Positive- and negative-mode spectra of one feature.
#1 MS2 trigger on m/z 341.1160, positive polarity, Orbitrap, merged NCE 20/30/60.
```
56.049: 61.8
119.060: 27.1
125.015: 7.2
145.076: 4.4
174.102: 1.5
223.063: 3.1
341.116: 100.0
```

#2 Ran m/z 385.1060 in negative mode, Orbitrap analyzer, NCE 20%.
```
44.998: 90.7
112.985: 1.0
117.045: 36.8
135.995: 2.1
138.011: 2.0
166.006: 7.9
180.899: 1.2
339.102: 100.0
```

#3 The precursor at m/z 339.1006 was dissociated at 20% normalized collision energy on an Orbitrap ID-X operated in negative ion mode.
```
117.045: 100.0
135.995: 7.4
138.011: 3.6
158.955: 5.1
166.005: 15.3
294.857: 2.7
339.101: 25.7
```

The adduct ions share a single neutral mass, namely 340.1087 from 341.1160 as [M+H]+; 340.1078 from 385.1060 as [M+HCOO]-; 340.1079 from 339.1006 as [M-H]-.
Question: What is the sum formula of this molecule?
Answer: C18H17ClN4O
Question: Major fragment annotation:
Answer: from the [M-H]- precursor, 166.005 C8H5ClNO-, 138.011 C7H5ClN-, 117.045 C7H5N2-
Question: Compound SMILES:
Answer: O=C(NCc1ccc(Cl)cc1)N1CC(n2cnc3ccccc32)C1
